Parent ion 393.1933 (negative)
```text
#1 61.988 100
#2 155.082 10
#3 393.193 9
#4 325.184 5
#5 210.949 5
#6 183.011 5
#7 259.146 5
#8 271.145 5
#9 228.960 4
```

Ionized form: [M-H]-
Which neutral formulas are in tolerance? C21H34Cl2F2 (0.0 ppm), C22H26N4O3 (+0.2 ppm), C14H27F5N4O3 (+0.6 ppm), C20H31N2O4P (-4.0 ppm), C11H28F2N6O7 (+4.6 ppm); 37 CHNOPSFCl formulas within 5 ppm
Best-fit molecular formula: C22H26N4O3
Major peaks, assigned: 271.145 C16H19N2O2-, 259.146 C15H19N2O2-
Annotated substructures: amide, benzene ring, pyridine, piperidine
2D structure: O=C(CNC(=O)C1CCCN(C(=O)c2ccncc2)C1)NCCc1ccccc1
Instrument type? Orbitrap ID-X
Which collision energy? merged NCE 20/30/60
